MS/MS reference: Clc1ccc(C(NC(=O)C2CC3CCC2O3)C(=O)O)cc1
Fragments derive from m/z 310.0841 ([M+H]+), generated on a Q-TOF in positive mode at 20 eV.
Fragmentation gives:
77.0391 / 4% C6H5+,
79.0550 / 23% C6H7+,
81.0340 / 21% C5H5O+,
81.0702 / 4% C6H9+,
95.0501 / 4% C6H7O+,
97.0656 / 52% C6H9O+,
107.0496 / 2% C7H7O+,
125.0604 / 98% C7H9O2+,
140.0269 / 32% C7H7ClN+,
141.0107 / 5% C7H6ClO+,
142.0868 / 9% C7H12NO2+,
169.0060 / 100% C8H6ClO2+,
186.0325 / 85% C8H9ClNO2+,
264.0797 / 44% C14H15ClNO2+,
292.0732 / 3% C15H15ClNO3+,
310.0851 / 50% C15H17ClNO4+
CCS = 172.3
